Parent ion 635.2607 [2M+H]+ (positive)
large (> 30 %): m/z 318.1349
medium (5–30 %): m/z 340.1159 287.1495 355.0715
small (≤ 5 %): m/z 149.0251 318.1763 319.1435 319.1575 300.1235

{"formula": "C17H19NO5", "fragments": "318.1349 C17H20NO5+, 149.0251 C8H5O3+", "smiles": "O1COc2cccc(C(=O)N3CCC(C(=O)O)C4CCCC43)c21", "instrument": "Bruker timsTOF Pro 2", "collision_energy": "40 eV", "ccs": "235.9"}
